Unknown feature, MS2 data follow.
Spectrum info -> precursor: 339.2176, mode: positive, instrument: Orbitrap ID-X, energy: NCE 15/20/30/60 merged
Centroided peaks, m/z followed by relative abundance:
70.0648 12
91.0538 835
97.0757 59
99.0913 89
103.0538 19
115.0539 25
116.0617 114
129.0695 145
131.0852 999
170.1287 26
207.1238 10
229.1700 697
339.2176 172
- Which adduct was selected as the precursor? [M+H]+
- Give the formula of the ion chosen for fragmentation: C20H27N4O+
- Formula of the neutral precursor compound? C20H26N4O
- SMILES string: c1cccc(C=C(C)CN2CCN(C)C(c3nc(C4CC4)no3)C2)c1
